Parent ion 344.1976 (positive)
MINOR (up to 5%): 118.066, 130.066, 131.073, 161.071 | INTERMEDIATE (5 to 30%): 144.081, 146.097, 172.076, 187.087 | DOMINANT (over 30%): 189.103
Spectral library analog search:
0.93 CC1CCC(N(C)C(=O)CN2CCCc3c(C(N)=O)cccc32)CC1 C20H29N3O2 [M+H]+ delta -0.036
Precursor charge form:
[M+H]+
Monoisotopic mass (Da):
343.1896
Candidate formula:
C19H25N3O3
Identify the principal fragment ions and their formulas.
189.103 C11H13N2O+, 187.087 C11H11N2O+, 172.076 C11H10NO+, 146.097 C10H12N+, 144.081 C10H10N+
Output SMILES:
NC(=O)c1cccc2c1CCCN2CC(=O)N1CCOCC1C1CC1
Instrument:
Bruker timsTOF Pro 2
Collision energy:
40 eV
Collision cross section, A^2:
186.8
